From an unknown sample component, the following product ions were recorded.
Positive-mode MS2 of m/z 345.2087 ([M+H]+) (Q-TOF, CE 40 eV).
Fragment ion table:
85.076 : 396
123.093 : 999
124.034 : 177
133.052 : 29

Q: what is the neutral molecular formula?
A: C19H25FN4O
Q: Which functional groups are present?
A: amide, tertiary amine, benzene ring, piperazine, pyrazole, aryl fluoride
Q: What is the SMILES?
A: Cc1n[nH]c(C)c1C(C)C(=O)N1CCN(Cc2cccc(F)c2)CC1
